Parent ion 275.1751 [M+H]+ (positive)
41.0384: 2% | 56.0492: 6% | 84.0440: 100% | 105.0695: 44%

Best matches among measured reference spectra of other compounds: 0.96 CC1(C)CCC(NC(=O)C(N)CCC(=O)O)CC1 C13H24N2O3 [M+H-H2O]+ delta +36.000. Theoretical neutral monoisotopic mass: 274.1681. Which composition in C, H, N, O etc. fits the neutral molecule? C16H22N2O2. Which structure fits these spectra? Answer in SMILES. Cc1ccccc1CC(C)(C)NC(=O)C1CCC(=O)N1. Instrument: Orbitrap ID-X. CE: 60% (normalized).
